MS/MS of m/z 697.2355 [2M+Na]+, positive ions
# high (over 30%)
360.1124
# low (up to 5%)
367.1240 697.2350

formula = C19H16FN3O2
fragments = 360.1124 C19H16FN3NaO2+
instrument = Bruker timsTOF Pro 2
collision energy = 20 eV
ccs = 248.6
